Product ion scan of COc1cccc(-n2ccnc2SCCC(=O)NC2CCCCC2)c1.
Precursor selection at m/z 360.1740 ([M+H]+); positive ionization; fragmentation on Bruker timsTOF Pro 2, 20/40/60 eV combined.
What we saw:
major (30-100%): [207.060]
moderate (5-30%): [154.123 / 261.070 / 360.175]
minor (0-5%): [99.002 / 191.028 / 192.036]
Collision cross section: 195.1
